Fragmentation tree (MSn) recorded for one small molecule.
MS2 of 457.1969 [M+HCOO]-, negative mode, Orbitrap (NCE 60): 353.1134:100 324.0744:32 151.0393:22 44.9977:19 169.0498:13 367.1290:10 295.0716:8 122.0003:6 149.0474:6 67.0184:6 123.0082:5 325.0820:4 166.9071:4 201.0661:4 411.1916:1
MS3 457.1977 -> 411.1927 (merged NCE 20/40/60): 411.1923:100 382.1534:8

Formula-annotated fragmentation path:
C24H29N2O7- -(CH2O2)-> C23H27N2O5-
- Which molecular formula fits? C23H28N2O5
- Compound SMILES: CCOc1cc(C(=O)Nc2cccc(N3CCCC3=O)c2)cc(OCC)c1OCC
- Title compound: 3,4,5-triethoxy-N-[3-(2-oxopyrrolidin-1-yl)phenyl]benzamide
